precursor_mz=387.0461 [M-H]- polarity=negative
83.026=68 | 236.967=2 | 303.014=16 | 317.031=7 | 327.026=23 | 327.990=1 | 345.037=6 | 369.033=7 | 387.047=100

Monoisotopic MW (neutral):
388.0535
Formula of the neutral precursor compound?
C17H17BrN4O2
Label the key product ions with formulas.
369.033 C17H14BrN4O-, 345.037 C15H14BrN4O-, 327.026 C15H12BrN4-, 303.014 C14H12BrN2O-, 83.026 C3H3N2O-
What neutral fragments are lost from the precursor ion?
H2O (water) to 369.033
How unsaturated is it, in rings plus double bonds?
11
What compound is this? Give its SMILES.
Cc1nc(C2(NC(=O)c3cc4ccc(Br)cc4[nH]3)CCCC2)no1
Instrument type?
Bruker timsTOF Pro 2
Which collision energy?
20 eV
Collision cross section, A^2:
190.8
